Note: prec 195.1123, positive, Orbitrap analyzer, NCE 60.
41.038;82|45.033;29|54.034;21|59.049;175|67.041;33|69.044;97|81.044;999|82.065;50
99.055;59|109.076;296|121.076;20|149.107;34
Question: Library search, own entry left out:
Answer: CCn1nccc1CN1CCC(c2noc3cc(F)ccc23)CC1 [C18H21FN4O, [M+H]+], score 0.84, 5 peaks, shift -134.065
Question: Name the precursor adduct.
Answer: [M+H]+
Question: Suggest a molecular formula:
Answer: C10H14N2O2
Question: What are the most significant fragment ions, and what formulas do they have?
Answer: 109.076 C6H9N2+, 81.044 C4H5N2+, 59.049 C3H7O+
Question: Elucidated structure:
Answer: CC(C)(C(=O)O)n1ccc(C2CC2)n1
